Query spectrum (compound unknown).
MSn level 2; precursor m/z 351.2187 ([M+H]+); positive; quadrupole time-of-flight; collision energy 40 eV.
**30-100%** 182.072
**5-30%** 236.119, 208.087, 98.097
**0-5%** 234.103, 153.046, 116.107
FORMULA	C21H26N4O
SMILES	c1(N2CCC(OCCN3CCCC3)CC2)cc(C#N)c2ccccc2n1
